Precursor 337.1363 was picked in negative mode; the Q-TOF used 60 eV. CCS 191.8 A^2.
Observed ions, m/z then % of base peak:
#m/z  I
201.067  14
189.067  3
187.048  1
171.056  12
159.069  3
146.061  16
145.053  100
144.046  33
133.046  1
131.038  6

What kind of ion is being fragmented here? [M-H]-. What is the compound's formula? C20H19FN2O2. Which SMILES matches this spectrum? O=C1CCc2cc(C(=O)NCC3(c4cccc(F)c4)CC3)ccc2N1.
